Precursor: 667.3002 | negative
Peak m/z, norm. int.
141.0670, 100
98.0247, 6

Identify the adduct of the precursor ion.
[2M-H]-
Formula:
C17H22N2O5
What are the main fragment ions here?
141.0670 C6H9N2O2-, 98.0247 C4H4NO2-
Annotation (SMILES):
CN1CC(C(=O)NCc2ccc(OCCCC(=O)O)cc2)CC1=O
Which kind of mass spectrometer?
Bruker timsTOF Pro 2
Which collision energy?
60 eV
CCS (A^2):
256.9
